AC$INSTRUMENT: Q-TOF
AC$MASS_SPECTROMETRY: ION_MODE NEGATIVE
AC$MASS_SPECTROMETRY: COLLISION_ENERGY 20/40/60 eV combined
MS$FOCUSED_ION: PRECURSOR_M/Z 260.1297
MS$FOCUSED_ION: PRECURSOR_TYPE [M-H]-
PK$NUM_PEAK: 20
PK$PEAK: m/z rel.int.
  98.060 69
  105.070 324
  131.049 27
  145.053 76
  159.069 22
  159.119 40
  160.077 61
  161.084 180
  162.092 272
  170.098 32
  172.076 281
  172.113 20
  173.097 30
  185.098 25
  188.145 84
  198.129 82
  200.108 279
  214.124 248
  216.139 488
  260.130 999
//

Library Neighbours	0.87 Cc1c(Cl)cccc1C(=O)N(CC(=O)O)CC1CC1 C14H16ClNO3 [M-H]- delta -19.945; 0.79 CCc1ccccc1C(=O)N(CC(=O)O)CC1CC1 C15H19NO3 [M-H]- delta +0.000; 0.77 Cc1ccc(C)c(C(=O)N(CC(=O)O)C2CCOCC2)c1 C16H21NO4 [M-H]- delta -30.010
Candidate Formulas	C8H19N7OS (-0.8 ppm), C15H19NO3 (+1.8 ppm), C13H21F2NS (+2.7 ppm), C9H20N5O2P (+5.8 ppm); 9 CHNOPSFCl formulas within 10 ppm
Formula	C15H19NO3
Smiles	Cc1cccc(C(=O)N(CC(=O)O)CC2CC2)c1C
Name	2-[N-(cyclopropylmethyl)-1-(2,3-dimethylphenyl)formamido]acetic acid
